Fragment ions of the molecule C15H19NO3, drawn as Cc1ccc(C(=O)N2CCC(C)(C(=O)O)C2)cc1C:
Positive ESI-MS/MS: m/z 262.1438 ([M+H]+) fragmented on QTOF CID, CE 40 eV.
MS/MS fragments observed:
77.038:7 79.054:11 103.055:8 105.070:79 133.065:100
CCS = 161.7
